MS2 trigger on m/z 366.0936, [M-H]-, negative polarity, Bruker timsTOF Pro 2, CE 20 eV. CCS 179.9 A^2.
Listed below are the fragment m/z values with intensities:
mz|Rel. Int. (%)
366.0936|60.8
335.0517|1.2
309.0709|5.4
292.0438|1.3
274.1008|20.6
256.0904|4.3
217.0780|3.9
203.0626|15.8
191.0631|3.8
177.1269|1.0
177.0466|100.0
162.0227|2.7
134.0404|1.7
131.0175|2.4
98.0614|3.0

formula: C16H18FN3O4S
smiles: O=C(c1cc2c(F)cccc2[nH]1)N1CCS(=O)(=O)CC1CC(=O)NC
